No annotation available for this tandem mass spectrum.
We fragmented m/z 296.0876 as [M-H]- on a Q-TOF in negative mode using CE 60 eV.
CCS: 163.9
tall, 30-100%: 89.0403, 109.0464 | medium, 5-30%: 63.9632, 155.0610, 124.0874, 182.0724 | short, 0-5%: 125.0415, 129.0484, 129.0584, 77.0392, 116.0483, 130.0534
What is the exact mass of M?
297.0947
What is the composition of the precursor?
C13H15FN3O2S-
List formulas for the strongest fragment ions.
124.0874 C6H10N3-; 109.0464 C7H6F-; 63.9632 O2S-
m/z 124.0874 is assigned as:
C6H10N3-
Which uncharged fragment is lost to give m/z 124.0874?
C7H5FO2S
Molecular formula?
C13H16FN3O2S
Total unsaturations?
7
Which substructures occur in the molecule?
aniline nitrogen, sulfonamide, benzene ring, pyrazole, aryl fluoride
Resolved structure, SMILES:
Cc1ccc(F)c(S(=O)(=O)Nc2c(C)c(C)nn2C)c1
